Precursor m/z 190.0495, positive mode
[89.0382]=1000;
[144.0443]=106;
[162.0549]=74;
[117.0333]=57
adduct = [M+H]+
formula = C10H7NO3
precursor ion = C10H8NO3+
fragments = 162.0549 C9H8NO2+; 144.0443 C9H6NO+
groups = carboxylic acid, benzene ring, pyridine
smiles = O=C(O)c1cc2ccccc2c(=O)[nH]1
instrument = Orbitrap ID-X
collision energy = 60% (normalized)
